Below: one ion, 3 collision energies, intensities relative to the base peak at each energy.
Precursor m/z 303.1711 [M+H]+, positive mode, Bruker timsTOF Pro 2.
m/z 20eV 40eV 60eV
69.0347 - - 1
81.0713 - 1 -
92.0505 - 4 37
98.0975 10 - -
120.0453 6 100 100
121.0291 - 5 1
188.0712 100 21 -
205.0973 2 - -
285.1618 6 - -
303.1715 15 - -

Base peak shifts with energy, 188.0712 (C11H10NO2+) first, then 120.0453 (C7H6NO+) at the top of the ramp.
1. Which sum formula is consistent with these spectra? C17H22N2O3
2. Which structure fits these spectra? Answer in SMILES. C1CC1C(=O)Nc1ccc(C(=O)NC2CCCCC2O)cc1
